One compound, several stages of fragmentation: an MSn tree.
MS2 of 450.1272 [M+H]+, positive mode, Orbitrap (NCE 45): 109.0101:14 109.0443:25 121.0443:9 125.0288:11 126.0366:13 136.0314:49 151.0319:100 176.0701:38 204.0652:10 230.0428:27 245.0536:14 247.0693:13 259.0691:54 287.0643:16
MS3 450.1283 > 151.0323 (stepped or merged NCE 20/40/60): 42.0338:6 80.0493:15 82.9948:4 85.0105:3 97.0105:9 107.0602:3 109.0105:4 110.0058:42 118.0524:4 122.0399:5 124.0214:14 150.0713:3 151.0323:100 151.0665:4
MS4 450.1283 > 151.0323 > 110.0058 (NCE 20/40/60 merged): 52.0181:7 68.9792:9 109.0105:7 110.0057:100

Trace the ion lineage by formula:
C24H21FN3O3S+ -(C17H14FNO3)-> C7H7N2S+ -(C2H3N)-> C5H4NS+
formula: C24H20FN3O3S
smiles: O=C1NCCc2c(OCC(=O)N3N=C(c4cccs4)CC3c3ccc(F)cc3)cccc21
